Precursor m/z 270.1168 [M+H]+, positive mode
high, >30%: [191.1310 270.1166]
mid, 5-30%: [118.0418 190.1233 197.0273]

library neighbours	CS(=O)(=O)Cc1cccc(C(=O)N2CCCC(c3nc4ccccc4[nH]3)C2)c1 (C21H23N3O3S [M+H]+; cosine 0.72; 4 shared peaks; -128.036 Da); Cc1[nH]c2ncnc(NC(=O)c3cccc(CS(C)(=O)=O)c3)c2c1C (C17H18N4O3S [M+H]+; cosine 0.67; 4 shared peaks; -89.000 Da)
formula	C13H19NO3S
fragments	191.1310 C12H17NO+; 190.1233 C12H16NO+; 118.0418 C8H6O+
smiles	CCN(CC)C(=O)c1ccc(CS(C)(=O)=O)cc1
instrument	Bruker timsTOF Pro 2
collision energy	20 eV
